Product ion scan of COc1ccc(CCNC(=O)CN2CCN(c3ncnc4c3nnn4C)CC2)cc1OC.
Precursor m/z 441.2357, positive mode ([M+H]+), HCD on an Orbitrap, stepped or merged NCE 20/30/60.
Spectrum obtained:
> 30 %: m/z 177.0882 [C7H9N6+] 203.1040 [C9H11N6+] 232.1305 [C10H14N7+] 441.2353 [C21H29N8O3+]
5–30 %: m/z 82.0648 [C5H8N+] 134.0584 149.0819 160.0742 175.0977
≤ 5 %: m/z 56.0492 [C3H6N+] 122.0709 [C6H8N3+] 165.0908 [C10H13O2+]
